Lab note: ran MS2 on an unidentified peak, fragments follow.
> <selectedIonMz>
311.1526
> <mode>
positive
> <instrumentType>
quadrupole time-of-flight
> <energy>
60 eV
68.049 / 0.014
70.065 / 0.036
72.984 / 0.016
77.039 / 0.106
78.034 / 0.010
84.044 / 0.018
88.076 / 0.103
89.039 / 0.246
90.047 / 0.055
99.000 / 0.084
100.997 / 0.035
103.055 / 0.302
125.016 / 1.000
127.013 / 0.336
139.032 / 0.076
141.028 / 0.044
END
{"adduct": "[M+H]+", "formula": "C16H23ClN2O2", "smiles": "CC(C)(CNC(=O)N1CC(CO)C1)Cc1cccc(Cl)c1", "name": "N-[3-(3-chlorophenyl)-2,2-dimethylpropyl]-3-(hydroxymethyl)azetidine-1-carboxamide"}
